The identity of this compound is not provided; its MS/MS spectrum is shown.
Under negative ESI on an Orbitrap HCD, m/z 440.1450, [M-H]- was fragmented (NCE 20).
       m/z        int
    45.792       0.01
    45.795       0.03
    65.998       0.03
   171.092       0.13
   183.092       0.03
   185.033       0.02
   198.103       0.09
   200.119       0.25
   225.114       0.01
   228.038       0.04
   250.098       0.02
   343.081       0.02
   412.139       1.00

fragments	200.119 C12H14N3-; 198.103 C12H12N3-; 171.092 C11H11N2-
formula	C21H18F3N7O
smiles	Cc1ccc2nc(C3CCCN3C(=O)c3cn(-c4ccc(C(F)(F)F)cn4)nn3)[nH]c2c1
